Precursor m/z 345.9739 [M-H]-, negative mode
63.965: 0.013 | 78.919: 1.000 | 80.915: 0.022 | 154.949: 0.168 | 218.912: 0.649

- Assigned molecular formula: C12H14BrNO4S
- What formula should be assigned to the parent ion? C12H13BrNO4S-
- Peak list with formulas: 218.912 C6H4BrO2S-; 154.949 C6H4Br-; 78.919 Br-
- Substructures: carboxylic acid; sulfonamide; benzene ring; aryl bromide
- Deduced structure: C=C(C)CN(C)S(=O)(=O)c1cc(Br)ccc1C(=O)O
- MS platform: Bruker timsTOF Pro 2
- Which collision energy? 40 eV
- CCS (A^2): 258.6
